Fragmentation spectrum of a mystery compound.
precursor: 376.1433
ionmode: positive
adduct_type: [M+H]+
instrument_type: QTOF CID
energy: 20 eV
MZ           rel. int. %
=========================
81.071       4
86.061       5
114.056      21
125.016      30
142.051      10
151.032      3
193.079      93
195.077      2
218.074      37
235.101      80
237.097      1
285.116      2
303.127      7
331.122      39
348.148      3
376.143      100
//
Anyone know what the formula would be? C19H22ClN3O3. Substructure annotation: amide; benzene ring; aryl chloride. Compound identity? rac-(2R,5S)-5-{3-[1-(3-chlorophenyl)cyclohexyl]-1,2,4-oxadiazol-5-yl}oxolane-2-carboxamide. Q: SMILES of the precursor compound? NC(=O)C1CCC(c2nc(C3(c4cccc(Cl)c4)CCCCC3)no2)O1.
